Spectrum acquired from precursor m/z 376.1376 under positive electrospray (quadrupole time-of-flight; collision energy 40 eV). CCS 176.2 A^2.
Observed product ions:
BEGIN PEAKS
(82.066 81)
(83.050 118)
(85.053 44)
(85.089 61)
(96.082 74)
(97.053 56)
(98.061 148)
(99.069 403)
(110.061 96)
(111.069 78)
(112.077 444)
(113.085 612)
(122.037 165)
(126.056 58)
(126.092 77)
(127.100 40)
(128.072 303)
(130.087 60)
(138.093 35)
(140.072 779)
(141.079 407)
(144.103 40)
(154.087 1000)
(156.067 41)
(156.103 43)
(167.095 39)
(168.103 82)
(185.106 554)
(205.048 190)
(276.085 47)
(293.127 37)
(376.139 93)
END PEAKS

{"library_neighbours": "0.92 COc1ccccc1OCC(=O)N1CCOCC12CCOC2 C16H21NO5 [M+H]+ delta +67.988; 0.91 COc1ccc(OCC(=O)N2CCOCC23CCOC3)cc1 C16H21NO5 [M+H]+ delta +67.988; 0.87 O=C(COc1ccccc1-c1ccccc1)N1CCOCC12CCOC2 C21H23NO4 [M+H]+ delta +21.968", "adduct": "[M+H]+", "neutral_mass": "375.1294", "formula": "C17H20F3NO5", "smiles": "O=C(COc1ccccc1OCC(F)(F)F)N1CCOCC12CCOC2"}
